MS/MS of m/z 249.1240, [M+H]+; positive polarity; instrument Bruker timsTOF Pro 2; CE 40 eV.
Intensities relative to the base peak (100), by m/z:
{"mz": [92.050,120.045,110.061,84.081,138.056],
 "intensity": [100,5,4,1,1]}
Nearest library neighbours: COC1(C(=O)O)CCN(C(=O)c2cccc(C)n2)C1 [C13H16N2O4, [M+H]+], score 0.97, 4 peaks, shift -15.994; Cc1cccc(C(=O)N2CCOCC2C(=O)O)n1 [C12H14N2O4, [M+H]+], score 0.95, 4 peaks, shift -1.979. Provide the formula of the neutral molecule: C13H16N2O3. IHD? 7. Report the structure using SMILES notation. Cc1cccc(C(=O)N2CCC(C)(C(=O)O)C2)n1.
